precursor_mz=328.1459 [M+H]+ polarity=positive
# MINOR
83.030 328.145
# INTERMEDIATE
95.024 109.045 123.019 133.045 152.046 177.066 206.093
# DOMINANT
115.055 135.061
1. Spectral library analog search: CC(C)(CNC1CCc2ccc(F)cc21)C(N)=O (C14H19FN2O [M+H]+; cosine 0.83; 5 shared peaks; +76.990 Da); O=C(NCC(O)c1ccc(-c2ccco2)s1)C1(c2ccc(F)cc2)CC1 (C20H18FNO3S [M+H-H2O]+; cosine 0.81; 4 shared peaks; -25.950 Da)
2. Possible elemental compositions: C18H18FN3O2 (+1.0 ppm), C10H25N5O3S2 (-3.8 ppm), C16H23FNO3P (-4.1 ppm), C14H27Cl2NO3 (+5.6 ppm); 40 CHNOPSFCl formulas within 10 ppm
3. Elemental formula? C18H18FN3O2
4. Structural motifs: amide, benzene ring, aryl fluoride
5. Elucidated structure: O=C(c1cnc(OCC2CC2)cn1)N1CCC1c1ccccc1F
6. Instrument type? Bruker timsTOF Pro 2
7. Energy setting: stepped 20/40/60 eV
8. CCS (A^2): 262.6
